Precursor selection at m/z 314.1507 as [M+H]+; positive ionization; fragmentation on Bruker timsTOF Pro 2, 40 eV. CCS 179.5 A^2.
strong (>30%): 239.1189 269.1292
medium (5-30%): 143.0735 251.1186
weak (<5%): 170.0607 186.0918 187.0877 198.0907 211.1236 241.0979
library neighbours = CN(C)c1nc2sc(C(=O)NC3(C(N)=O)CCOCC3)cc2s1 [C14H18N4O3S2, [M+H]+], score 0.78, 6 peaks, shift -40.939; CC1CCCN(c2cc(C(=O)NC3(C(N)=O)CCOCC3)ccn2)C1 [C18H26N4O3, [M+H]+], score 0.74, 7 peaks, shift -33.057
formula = C17H19N3O3
fragments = 269.1292 C16H17N2O2+, 251.1186 C16H15N2O+, 239.1189 C15H15N2O+
groups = amide, benzene ring, pyridine
smiles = Cc1ccnc2ccc(C(=O)NC3(C(N)=O)CCOCC3)cc12
